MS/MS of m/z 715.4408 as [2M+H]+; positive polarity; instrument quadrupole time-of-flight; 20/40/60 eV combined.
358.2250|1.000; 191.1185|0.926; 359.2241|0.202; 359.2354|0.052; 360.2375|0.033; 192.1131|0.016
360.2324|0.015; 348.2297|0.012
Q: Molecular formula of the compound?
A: C19H27N5O2
Q: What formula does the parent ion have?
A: C38H55N10O4+
Q: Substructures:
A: amide, methoxy, pyridine, pyrrolidine, imidazole
Q: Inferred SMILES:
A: N1(C(=O)c2ccc(N(CC)CCC)nc2)CC(OC)CC1c1ncc[nH]1
Q: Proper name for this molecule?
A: N-ethyl-5-[(4R)-2-(1H-imidazol-2-yl)-4-methoxypyrrolidine-1-carbonyl]-N-propylpyridin-2-amine
